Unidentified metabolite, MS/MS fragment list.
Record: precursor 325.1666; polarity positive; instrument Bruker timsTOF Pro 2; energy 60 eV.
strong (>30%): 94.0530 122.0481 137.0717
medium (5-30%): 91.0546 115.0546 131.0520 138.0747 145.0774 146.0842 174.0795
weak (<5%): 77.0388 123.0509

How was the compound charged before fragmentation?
[M+H]+
Anyone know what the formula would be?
C18H20N4O2
Structural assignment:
c1ccc(OC)cc1C1(c2noc(-c3cc(C(C)C)[nH]n3)n2)CC1
